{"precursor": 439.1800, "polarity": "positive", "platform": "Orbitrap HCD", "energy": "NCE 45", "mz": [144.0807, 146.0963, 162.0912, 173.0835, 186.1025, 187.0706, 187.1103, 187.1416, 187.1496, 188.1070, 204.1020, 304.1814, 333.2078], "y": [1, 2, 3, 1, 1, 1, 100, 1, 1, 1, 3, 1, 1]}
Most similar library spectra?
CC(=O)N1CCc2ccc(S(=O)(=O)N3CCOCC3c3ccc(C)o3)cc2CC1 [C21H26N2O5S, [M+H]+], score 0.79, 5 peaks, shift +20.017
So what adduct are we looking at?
[M+H]+
What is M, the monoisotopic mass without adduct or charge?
438.1726
Empirical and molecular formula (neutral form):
C23H26N4O3S
Enter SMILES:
CC(=O)N1CCc2ccc(S(=O)(=O)Nc3cc(-c4cc(C)cc(C)c4)[nH]n3)cc2CC1
Annotated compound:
3-acetyl-N-[3-(3,5-dimethylphenyl)-1H-pyrazol-5-yl]-2,3,4,5-tetrahydro-1H-3-benzazepine-7-sulfonamide
